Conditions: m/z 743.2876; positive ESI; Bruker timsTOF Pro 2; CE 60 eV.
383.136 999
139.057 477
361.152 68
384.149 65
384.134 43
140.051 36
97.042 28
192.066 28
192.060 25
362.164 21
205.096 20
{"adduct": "[2M+Na]+", "neutral_mass": "360.1485", "formula": "C19H21FN2O4", "smiles": "N(C)(Cc1ccc(OC)c(F)c1)C(=O)c1cccc(NC(=O)OCC)c1", "name": "ethyl N-(3-{[(3-fluoro-4-methoxyphenyl)methyl](methyl)carbamoyl}phenyl)carbamate"}
